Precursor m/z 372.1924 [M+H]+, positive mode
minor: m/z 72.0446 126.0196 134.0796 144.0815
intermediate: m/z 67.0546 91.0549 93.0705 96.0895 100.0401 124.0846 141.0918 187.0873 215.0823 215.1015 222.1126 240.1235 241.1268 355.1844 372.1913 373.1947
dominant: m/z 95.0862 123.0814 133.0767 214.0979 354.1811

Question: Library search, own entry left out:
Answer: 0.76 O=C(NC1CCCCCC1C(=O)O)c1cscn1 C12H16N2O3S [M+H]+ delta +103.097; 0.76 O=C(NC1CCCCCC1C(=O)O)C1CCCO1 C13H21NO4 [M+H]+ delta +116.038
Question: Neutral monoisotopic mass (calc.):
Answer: 371.1845
Question: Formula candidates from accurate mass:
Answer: C11H27FN7O4P (+1.4 ppm), C20H25N3O4 (+1.7 ppm), C19H30ClNO4 (-3.3 ppm), C17H29ClF3NO2 (+3.3 ppm), C17H35ClFNS2 (-8.7 ppm); 61 CHNOPSFCl formulas within 10 ppm
Question: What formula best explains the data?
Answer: C20H25N3O4
Question: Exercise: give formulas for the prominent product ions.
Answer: 214.0979 C12H12N3O+, 123.0814 C8H11O+, 95.0862 C7H11+
Question: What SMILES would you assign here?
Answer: Cc1ccc(-c2noc(CCC(=O)NC3CCCCCC3C(=O)O)n2)cc1
Question: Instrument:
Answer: Bruker timsTOF Pro 2
Question: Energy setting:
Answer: 20/40/60 eV combined
Question: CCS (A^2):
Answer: 196.6
